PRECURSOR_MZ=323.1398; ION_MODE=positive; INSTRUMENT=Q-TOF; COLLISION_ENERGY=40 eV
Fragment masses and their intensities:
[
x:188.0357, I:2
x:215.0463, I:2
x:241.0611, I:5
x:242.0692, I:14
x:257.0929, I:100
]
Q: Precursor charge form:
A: [M+H-H2O]+
Q: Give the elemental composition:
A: C19H20N2O4
Q: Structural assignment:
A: CC(C)c1nc2cc(NC(=O)C3C4C=CC(C4)C3C(=O)O)ccc2o1
